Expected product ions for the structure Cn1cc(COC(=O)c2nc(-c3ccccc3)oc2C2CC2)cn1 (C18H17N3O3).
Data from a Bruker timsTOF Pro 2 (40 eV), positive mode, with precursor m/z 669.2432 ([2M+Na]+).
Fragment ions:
w (<5%): 252.063 [C13H11NNaO3+]	197.092 | m (5-30%): 199.085	95.061 [C5H7N2+] | s (>30%): 346.117 [C18H17N3NaO3+]	302.127 [C17H17N3NaO+]
CCS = 258.8
